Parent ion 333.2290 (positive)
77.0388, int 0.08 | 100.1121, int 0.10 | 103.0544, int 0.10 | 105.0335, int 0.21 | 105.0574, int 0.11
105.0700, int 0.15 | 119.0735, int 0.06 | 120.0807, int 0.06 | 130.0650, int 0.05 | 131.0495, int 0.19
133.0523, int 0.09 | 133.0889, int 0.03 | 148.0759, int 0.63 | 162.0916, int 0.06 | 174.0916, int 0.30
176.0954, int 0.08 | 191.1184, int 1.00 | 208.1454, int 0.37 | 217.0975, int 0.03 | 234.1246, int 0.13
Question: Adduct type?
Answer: [M+H]+
Question: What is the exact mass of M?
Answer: 332.2212
Question: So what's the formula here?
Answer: C18H28N4O2
Question: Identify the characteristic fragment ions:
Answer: 105.0335 = benzoyl
Question: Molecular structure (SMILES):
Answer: CC(N)c1ccc(C(=O)NCCNC(=O)NC2CCCCC2)cc1
Question: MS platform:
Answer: Bruker timsTOF Pro 2
Question: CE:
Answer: 20/40/60 eV combined
Question: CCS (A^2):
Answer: 195.1
